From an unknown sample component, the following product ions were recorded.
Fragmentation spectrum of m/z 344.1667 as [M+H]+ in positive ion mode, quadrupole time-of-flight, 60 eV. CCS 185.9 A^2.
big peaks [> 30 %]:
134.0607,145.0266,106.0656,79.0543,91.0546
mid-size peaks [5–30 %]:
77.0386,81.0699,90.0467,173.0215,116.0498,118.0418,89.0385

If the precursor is [M+H]+, then M = 344.1667 - 1.0073 = 343.1594 Da.
Elemental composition C20H22FNO3 (+3.1 ppm, RDBE 10), picked from 45 formulas within 10 ppm.
Main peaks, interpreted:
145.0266 C9H5O2+, loss of C11H18FNO
106.0656 C7H8N+, loss of C13H15FO3
91.0546 C7H7+, loss of C13H16FNO3; benzyl/tropylium
90.0467 C7H6+, loss of C13H17FNO3
81.0699 C6H9+, loss of C14H14FNO3
79.0543 C6H7+, loss of C14H16FNO3
77.0386 C6H5+, loss of C14H18FNO3; phenyl
Annotation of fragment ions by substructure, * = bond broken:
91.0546 *Cc1cccc(*)c1
90.0467 *Cc1cccc(*)c1
81.0699 *C1CCC(*)CC1
The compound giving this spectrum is 3-[(3-fluorophenoxy)methyl]-N-(4-hydroxycyclohexyl)benzamide, C20H22FNO3, SMILES O=C(NC1CCC(O)CC1)c1cccc(COc2cccc(F)c2)c1.
